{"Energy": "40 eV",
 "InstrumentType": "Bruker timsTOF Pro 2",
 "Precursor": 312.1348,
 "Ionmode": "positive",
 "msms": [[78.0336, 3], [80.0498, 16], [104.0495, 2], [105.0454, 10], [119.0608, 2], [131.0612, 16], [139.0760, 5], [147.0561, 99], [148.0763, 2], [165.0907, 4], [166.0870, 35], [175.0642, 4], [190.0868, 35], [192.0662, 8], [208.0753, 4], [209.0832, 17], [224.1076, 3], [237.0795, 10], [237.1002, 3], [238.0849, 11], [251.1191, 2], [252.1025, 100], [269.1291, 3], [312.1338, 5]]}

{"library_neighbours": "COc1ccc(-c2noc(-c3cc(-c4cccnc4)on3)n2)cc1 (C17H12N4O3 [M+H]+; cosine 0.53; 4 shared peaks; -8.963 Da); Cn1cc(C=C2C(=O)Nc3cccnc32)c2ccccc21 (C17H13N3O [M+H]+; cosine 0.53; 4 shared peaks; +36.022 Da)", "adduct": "[M+H]+", "formula": "C17H17N3O3", "smiles": "c1ncccc1C12CC(NC(=O)N1)c1c(C)cc(OC)cc1O2"}
